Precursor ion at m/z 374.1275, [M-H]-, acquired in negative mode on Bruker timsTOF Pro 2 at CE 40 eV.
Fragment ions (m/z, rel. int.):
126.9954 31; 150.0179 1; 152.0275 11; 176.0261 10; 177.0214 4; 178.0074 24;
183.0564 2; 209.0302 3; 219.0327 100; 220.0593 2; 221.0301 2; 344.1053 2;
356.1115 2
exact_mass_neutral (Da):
375.1350
Molecular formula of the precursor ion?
C19H21ClN3O3-
Fragment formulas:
219.0327 C11H8ClN2O-, 126.9954 C6H4ClO-
m/z 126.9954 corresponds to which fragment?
C6H4ClO-
If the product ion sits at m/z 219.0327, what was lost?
C8H13NO2
Formula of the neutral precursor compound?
C19H22ClN3O3
double_bond_equivalents:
10
Please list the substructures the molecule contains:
alcohol; urea; benzene ring; pyridine; pyrrolidine; aryl chloride
What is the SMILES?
O(c1cc(NC(=O)N2CCCC2(CC)CO)ccn1)c1ccccc1Cl
